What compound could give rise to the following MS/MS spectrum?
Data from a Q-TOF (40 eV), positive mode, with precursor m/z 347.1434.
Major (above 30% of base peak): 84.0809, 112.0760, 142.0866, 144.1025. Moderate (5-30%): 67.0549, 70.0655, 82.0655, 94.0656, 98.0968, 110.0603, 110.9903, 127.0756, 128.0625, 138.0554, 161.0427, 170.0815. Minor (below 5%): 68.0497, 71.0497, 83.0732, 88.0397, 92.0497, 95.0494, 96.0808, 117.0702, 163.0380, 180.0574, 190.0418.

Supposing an [M+H]+ ion, M works out to 347.1434 - 1.0073 = 346.1361 Da.
79 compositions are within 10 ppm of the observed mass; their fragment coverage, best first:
C18H22N2O3S +2.9 ppm, 97%
C15H23FN2O4S -0.4 ppm, 96%
C10H18N8O6 +3.4 ppm, 93%
C9H24FN6O3PS +2.6 ppm, 90%
C10H18F4N6O3 -4.4 ppm, 90%
The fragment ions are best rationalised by C18H22N2O3S (delta +2.9 ppm, RDBE 9).
Subformula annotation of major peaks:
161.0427 C10H9S+, loss of C8H14N2O3
144.1025 C7H14NO2+, loss of C11H9NOS
142.0866 C7H12NO2+, loss of C11H11NOS
112.0760 C6H10NO+, loss of C12H13NO2S
84.0809 C5H10N+, loss of C13H13NO3S; tetrahydropyridinium (piperidine type)
Cleavage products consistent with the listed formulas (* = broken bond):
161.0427 *CCc1csc2ccccc12
144.1025 *N1CCC(C(=O)OC)CC1
142.0866 *N1CCC(C(=O)OC)CC1
84.0809 *C1CCN(*)CC1
The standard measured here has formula C18H22N2O3S and structure C(=O)(OC)C1CCN(C(=O)NCCc2csc3ccccc23)CC1.
